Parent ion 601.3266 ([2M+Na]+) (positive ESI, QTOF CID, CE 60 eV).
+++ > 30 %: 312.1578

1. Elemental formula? C17H23NO3
2. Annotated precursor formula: C34H46N2NaO6+
